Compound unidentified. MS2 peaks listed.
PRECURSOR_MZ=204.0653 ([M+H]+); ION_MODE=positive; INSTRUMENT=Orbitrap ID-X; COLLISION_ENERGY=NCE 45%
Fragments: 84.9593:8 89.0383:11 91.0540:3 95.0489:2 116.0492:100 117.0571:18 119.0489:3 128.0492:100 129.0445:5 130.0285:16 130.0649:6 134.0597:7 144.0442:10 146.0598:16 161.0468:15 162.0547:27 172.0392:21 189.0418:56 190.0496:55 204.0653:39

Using [M+H]+, the arithmetic 204.0653 - 1.0073 gives 203.0580 Da for M.
4 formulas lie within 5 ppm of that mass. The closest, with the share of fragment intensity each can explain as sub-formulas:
C9H11F2NS 0.0 ppm, 30%
C11H9NO3 -1.1 ppm, 97%
C6H10ClN5O +3.1 ppm, 0%
C5H10N5O2P +4.0 ppm, 69%
Selected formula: C11H9NO3 (error -1.1 ppm, RDBE 8).
Breaking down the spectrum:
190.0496 C10H8NO3+, loss of CH2
189.0418 C10H7NO3+, loss of a methyl radical (CH3)
172.0392 C10H6NO2+, loss of methanol (CH4O)
162.0547 C9H8NO2+, loss of C2H2O
161.0468 C9H7NO2+, loss of C2H3O
146.0598 C9H8NO+, loss of C2H2O2
128.0492 C9H6N+, loss of C2H4O3
117.0571 C8H7N+, loss of C3H3O3
116.0492 C8H6N+, loss of C3H4O3
Class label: Quinolines and derivatives
Formula C11H9NO3 - structure COc1cc(C(=O)O)c2ccccc2n1.
